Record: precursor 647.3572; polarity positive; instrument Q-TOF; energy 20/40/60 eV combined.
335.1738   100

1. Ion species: [2M+Na]+
2. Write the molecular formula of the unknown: C19H24N2O2
3. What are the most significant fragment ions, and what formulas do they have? 335.1738 C19H24N2NaO2+
